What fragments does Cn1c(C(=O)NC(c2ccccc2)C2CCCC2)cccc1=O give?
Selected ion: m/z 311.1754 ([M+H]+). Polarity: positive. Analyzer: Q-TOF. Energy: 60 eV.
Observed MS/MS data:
Big peaks: 91.055 [C7H7+]; 94.029 [C5H4NO+]; 121.040 [C6H5N2O+]
Mid-size peaks: 66.034 [C4H4N+]; 78.034 [C5H4N+]; 80.050 [C5H6N+]; 103.030 [C6H3N2+]; 108.045 [C6H6NO+]; 110.061 [C6H8NO+]; 117.071 [C9H9+]; 153.067 [C7H9N2O2+]
Small peaks: 65.039; 115.054 [C9H7+]
CCS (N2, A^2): 180.9
